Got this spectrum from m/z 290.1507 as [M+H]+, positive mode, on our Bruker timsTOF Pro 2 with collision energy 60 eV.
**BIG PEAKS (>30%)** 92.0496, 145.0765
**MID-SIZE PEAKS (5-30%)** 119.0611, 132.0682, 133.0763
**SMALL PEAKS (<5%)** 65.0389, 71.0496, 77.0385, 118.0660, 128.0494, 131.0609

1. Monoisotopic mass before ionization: 289.1426
2. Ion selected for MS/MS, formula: C15H20N3O3+
3. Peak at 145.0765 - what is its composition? C9H9N2+
4. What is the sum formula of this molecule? C15H19N3O3
5. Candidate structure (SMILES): O=C(NCCc1nc2ccccc2[nH]1)C1(O)CCOCC1
